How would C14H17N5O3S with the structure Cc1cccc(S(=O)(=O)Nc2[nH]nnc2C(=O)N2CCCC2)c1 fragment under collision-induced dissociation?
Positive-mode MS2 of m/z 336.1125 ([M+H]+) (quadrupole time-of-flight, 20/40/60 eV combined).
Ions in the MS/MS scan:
[70.0652,2] = C4H8N+; [91.0547,82] = C7H7+; [98.0610,2] = C5H8NO+; [111.0301,10] = C3H3N4O+; [139.0219,10] = C7H7OS+; [155.0166,15] = C7H7O2S+;
[180.0890,4] = C7H10N5O+; [181.0966,5]; [226.0906,9]; [265.0389,3] = C10H9N4O3S+; [318.1021,5] = C14H16N5O2S+; [336.1125,100] = C14H18N5O3S+
